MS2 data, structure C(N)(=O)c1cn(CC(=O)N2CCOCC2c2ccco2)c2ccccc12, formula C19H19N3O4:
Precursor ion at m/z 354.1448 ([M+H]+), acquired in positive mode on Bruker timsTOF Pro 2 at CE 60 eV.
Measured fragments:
mz,intensity,formula
77.0391,32,C6H5+
103.0548,74,
128.0501,96,C9H6N+
129.0581,52,C9H7N+
130.0658,999,C9H8N+
144.0451,46,C9H6NO+
145.0765,27,C9H9N2+
156.0451,20,C10H6NO+
173.0713,94,C10H9N2O+
Ion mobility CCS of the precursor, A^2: 186.2
